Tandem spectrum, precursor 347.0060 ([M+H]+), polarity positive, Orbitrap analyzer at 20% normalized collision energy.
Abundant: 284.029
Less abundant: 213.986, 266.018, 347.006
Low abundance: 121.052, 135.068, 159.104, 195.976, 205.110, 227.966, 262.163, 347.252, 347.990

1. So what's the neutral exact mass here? 345.9987
2. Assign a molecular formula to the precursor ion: C12H16BrN2O3S+
3. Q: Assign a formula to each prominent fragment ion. 266.018 C12H13BrNO+, 195.976 C8H7BrN+
4. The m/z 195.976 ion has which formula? C8H7BrN+
5. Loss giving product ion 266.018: H3NO2S
6. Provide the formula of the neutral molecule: C12H15BrN2O3S
7. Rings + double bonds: 6
8. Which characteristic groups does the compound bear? amide, sulfonamide, benzene ring, aryl bromide
9. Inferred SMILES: CC(C)C(=O)N1CCc2cc(Br)c(S(N)(=O)=O)cc21
